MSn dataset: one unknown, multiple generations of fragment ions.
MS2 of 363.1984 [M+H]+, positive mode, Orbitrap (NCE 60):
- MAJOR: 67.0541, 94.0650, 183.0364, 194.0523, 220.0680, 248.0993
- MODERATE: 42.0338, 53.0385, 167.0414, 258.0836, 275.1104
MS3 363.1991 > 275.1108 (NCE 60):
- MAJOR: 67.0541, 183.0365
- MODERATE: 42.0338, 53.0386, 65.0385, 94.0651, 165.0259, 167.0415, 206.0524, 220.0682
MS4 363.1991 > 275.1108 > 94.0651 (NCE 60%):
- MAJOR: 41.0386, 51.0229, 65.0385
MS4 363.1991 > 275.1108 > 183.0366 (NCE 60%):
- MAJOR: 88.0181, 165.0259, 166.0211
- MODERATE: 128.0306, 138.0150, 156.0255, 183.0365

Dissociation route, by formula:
C19H25F2N4O+ -(C5H12O)-> C14H13F2N4+ -(C8H5F2N3)-> C6H8N+
C19H25F2N4O+ -(C5H12O)-> C14H13F2N4+ -(C3H9FN2)-> C11H4FN2+
{"formula": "C19H24F2N4O", "smiles": "CCCC(C)NC(=O)C1CCCN(c2cnc3cc(F)c(F)cc3n2)C1"}
